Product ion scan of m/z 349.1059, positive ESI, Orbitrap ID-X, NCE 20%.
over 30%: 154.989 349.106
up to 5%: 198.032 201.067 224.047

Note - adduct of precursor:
[M+H]+
Molecular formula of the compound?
C16H17ClN4O3
Which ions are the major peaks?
154.989 C7H4ClO2+
Give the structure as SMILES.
COc1cc(N2CCN(C(=O)c3cc(O)ccc3Cl)CC2)ncn1
